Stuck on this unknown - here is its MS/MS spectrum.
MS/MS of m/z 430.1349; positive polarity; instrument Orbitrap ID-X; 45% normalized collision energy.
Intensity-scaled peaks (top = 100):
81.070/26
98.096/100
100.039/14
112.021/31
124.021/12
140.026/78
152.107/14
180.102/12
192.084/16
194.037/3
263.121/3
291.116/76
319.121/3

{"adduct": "[M+H]+", "neutral_mass": "429.1278", "formula": "C22H24ClN3O2S", "rdbe": "12", "smiles": "O=C(C1CC(=O)N(c2ccc(Cl)cc2)C1)N1CCC(CSc2ccccn2)CC1"}
